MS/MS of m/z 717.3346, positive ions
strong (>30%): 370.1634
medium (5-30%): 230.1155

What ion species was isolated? [2M+Na]+. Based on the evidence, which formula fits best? C19H25NO5. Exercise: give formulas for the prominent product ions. 370.1634 C19H25NNaO5+; 230.1155 C12H17NNaO2+. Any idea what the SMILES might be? COc1ccc(C2CCCN2C(=O)C2CCC(C(=O)O)C2)c(OC)c1. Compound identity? rac-(1R,3S)-3-[2-(2,4-dimethoxyphenyl)pyrrolidine-1-carbonyl]cyclopentane-1-carboxylic acid. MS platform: Bruker timsTOF Pro 2. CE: 40 eV. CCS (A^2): 264.7.
